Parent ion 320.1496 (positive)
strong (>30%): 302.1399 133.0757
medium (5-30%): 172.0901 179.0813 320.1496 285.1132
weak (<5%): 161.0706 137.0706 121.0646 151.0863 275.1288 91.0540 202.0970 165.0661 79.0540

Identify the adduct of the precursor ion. [M+H]+. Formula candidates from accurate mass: C10H21N7O3S (-1.0 ppm), C18H17N5O (-3.1 ppm), C12H22ClN5O3 (+3.8 ppm), C11H22N5O4P (+4.3 ppm), C12H22ClF4N3 (-4.7 ppm); 17 CHNOPSFCl formulas within 5 ppm. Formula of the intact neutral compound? C18H17N5O. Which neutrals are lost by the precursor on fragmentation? H2O (water) to 302.1399. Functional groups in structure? amide, benzene ring, pyrazole, pyrimidine. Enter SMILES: O=C(Nc1cccc(-c2ccn[nH]2)c1)c1ncnc2c1CCCC2. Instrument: Orbitrap ID-X. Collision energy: 30% (normalized).
